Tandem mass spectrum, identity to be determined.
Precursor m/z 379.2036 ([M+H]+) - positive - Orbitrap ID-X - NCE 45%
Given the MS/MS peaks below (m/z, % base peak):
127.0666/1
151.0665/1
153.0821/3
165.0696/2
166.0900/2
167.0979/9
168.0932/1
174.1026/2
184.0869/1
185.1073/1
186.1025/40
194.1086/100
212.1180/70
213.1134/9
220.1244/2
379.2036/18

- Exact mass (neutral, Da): 378.1968
- The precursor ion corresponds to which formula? C21H24FN6+
- Fragment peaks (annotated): 213.1134 C12H13N4+, 212.1180 C13H14N3+, 194.1086 C10H13FN3+, 186.1025 C11H12N3+
- The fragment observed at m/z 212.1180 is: C13H14N3+
- Going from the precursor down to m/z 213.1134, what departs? C9H11FN2
- Give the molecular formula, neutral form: C21H23FN6
- Ring/double-bond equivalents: 13
- Functional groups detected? aniline nitrogen; nitrile; pyridine; piperazine; pyrimidine; aryl fluoride
- Proposed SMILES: Cc1nc(C2CC2)nc(N2CCN(c3nc4c(cc3C#N)CCC4)CC2)c1F
